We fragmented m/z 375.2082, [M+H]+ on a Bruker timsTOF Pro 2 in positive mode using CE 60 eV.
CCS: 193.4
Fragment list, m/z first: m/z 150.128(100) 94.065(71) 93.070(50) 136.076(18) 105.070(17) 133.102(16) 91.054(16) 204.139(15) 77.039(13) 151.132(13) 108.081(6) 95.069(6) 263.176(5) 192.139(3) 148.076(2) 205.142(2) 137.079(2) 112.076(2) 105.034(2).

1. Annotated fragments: 136.076 C8H10NO+, 133.102 C10H13+, 105.070 C8H9+, 93.070 C7H9+, 91.054 C7H7+
2. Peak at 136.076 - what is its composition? C8H10NO+
3. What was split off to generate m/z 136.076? C13H18FNO2
4. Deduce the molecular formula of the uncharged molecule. C21H27FN2O3
5. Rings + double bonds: 9
6. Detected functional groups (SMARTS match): amide, benzene ring, aryl fluoride
7. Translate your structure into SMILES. CC(=O)NC12CC3CC(C1)CC(C(=O)NCCOc1ccccc1F)(C3)C2
